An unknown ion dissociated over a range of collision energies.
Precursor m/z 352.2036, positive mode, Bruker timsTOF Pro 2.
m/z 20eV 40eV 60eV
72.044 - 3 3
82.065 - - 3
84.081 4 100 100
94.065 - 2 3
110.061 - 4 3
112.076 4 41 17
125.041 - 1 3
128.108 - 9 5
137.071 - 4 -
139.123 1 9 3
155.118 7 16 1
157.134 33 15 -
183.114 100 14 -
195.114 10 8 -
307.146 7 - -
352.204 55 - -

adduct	[M+H]+
fragments	157.134 C8H17N2O+, 155.118 C8H15N2O+, 112.076 C6H10NO+, 84.081 C5H10N+
formula	C18H26FN3O3
smiles	CCNC(=O)C1CCCN(C(=O)NC(C)COc2ccc(F)cc2)C1
